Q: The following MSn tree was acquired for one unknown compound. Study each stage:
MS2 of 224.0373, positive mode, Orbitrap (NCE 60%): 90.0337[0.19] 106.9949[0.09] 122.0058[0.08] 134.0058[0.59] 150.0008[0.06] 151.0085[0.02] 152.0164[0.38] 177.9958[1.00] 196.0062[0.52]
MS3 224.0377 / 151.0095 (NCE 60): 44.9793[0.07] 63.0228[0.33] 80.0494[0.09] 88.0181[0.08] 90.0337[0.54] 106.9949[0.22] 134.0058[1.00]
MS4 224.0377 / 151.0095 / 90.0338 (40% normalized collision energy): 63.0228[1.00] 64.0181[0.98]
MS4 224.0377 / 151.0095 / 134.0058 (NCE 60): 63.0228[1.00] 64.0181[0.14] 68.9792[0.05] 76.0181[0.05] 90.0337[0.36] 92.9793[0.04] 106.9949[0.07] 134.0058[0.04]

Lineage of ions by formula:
C10H10NO3S+, minus C3H5O2 gives C7H5NOS+, minus HO gives C7H4NS+
Adduct	[M+H]+
Formula	C10H9NO3S
Smiles	CCOc1ccnc2sc(C(=O)O)cc12
